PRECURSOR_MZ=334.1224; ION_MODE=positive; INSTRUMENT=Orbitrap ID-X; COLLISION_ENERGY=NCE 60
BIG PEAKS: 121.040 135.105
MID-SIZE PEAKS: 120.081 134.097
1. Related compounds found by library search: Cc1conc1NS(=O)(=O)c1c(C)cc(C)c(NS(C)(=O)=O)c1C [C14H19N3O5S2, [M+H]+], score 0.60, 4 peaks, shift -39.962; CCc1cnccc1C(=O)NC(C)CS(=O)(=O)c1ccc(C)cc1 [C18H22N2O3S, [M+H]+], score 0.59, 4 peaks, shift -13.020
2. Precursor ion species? [M+H]+
3. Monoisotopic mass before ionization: 333.1147
4. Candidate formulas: C16H19N3O3S (+1.2 ppm), C17H12FN7 (+3.9 ppm), C13H17F2N3O5 (+4.5 ppm); 34 CHNOPSFCl formulas within 5 ppm
5. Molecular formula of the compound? C16H19N3O3S
6. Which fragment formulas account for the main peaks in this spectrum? 135.105 C9H13N+, 134.097 C9H12N+, 121.040 C6H5N2O+, 120.081 C8H10N+
7. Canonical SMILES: Cc1ccc(C)c(N(CC(=O)Nc2cccnc2)S(C)(=O)=O)c1
